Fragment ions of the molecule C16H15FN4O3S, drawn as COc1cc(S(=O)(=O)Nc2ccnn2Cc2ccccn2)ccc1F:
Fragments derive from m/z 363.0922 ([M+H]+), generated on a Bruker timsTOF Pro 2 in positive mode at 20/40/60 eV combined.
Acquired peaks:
[92.0499, 2] C6H6N+; [96.0563, 100]; [125.0401, 5] C7H6FO+; [146.0725, 3]; [156.0559, 8] C9H6N3+; [157.0638, 9]; [173.0829, 32]; [174.0907, 46]; [189.0022, 7] C7H6FO3S+; [363.0927, 98] C16H16FN4O3S+
